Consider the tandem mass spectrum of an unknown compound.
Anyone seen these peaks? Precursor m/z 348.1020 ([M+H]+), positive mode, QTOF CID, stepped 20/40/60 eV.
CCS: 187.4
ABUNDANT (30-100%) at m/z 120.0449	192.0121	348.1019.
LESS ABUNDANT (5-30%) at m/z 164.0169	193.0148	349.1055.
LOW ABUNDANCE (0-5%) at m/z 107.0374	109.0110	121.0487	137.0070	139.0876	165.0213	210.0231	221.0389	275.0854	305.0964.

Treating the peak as [M+H]+ leaves a neutral of 348.1020 - 1.0073 = 347.0947 Da.
For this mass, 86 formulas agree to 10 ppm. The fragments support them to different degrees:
C15H15FN5O2P 0.0 ppm, 93%
C13H18FN3O5S -1.1 ppm, 95%
C14H11F2N7O2 +1.4 ppm, 95%
C16H17N3O4S +2.2 ppm, 95%
C14H22NO5PS -2.6 ppm, 95%
Fragment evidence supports C16H17N3O4S and C14H11F2N7O2 equally; accepted formula C16H17N3O4S at +2.2 ppm with RDBE 10.
Observed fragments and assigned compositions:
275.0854 C14H15N2O2S+, loss of C2H3NO2
192.0121 C9H6NO2S+, loss of C7H12N2O2
164.0169 C8H6NOS+, loss of C8H12N2O3
120.0449 C7H6NO+, loss of C9H12N2O3S
Substructures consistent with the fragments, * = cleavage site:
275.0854 *C1CCN(C(=O)c2csc(-c3ccc(C)o3)n2)CC1*
192.0121 *C(=O)c1csc(-c2ccc(C)o2)n1
164.0169 *c1csc(-c2ccc(C)o2)n1
The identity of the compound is c1(C)ccc(-c2nc(C(=O)N3CCC4NC(=O)OCC4C3)cs2)o1, formula C16H17N3O4S.
